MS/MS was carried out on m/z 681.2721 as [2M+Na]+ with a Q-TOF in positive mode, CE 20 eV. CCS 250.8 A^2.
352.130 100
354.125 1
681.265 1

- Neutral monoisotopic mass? 329.1409
- What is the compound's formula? C14H23N3O4S
- Formula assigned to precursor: C28H46N6NaO8S2+
- Determine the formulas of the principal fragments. 352.130 C14H23N3NaO4S+
- In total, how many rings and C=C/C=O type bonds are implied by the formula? 5
